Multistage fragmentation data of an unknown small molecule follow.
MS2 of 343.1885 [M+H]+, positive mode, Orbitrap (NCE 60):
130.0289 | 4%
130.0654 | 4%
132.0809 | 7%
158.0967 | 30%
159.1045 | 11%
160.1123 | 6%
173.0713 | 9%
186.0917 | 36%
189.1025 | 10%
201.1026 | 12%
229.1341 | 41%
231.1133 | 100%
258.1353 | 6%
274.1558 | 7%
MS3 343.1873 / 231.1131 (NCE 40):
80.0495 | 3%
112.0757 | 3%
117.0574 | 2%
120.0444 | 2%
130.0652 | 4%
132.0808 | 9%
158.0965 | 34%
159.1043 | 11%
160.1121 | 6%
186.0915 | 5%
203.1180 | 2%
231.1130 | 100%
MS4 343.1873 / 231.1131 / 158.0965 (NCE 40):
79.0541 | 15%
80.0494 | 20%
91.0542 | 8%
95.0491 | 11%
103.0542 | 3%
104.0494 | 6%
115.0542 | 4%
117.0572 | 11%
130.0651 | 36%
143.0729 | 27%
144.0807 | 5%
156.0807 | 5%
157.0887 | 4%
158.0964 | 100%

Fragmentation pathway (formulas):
C17H23N6O2+, minus C4H8N4 gives C13H15N2O2+, minus C2H3NO2 gives C11H12N+
- State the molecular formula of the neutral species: C17H22N6O2
- Structure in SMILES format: C1(C(N)=O)CCCN(c2ccc(C(=O)NCCn3cncn3)cc2)C1
